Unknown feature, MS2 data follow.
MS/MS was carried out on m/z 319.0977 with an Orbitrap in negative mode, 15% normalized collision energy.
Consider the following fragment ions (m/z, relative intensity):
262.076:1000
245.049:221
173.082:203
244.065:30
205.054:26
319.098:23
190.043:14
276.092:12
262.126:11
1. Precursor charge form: [M-H]-
2. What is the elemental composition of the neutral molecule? C13H16N6O2S
3. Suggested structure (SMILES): CNC(=O)NC(=O)CSc1nnc(-c2ccc(C)cc2)n1N
